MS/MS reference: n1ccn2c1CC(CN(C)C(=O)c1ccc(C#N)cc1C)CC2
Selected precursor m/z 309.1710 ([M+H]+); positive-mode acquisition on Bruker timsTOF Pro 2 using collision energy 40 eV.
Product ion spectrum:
Abundant, > 30 %: 144.045. Less abundant, 5–30 %: 116.050	121.077	135.092	309.172. Low abundance, ≤ 5 %: 89.039	120.069	166.134	263.130	278.130	291.161.
CCS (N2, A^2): 177.4
